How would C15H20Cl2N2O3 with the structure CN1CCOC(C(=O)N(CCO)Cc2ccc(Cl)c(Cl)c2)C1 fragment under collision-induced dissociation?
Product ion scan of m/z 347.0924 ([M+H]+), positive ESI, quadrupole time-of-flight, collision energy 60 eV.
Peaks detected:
mass|I [%]|ion
72.0814|3|C4H10N+
72.9857|5|
89.0396|5|C7H5+
100.0772|11|C5H10NO+
123.0000|34|C7H4Cl+
132.9625|6|
158.9774|100|C7H5Cl2+
